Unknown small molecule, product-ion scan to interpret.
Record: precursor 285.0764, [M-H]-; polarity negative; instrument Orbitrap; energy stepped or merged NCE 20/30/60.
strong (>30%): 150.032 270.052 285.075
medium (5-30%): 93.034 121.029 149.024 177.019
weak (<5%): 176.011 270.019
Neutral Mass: 286.0841
Precursor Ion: C16H13O5-
Fragments: 270.052 C15H10O5-, 150.032 C8H6O3-, 149.024 C8H5O3-
Formula: C16H14O5
Class: Chalcones and dihydrochalcones
Np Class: Shikimates and Phenylpropanoids > Flavonoids > Chalcones
Smiles: COc1c(C=CC(=O)c2ccc(O)cc2)ccc(O)c1O
Name: Licochalcone B
Reported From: Glycyrrhiza inflata, Glycyrrhiza uralensis, Glycyrrhiza glabra, Glycyrrhiza aspera
